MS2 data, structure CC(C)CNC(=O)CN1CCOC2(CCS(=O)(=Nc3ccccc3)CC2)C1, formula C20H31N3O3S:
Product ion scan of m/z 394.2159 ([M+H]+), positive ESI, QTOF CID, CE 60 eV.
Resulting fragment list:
79.055=0.157;92.050=1.000;96.081=0.198;97.065=0.141;124.076=0.408;126.092=0.173;129.037=0.134;138.092=0.164;140.107=0.432;152.108=0.667;154.123=0.113;202.090=0.444
Collision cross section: 201.1
